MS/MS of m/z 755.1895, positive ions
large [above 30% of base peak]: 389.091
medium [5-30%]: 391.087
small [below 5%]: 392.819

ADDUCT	[2M+Na]+
FORMULA	C17H20Cl2N4O
INSTRUMENT	Bruker timsTOF Pro 2
COLLISION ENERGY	20/40/60 eV combined
CCS	265.1
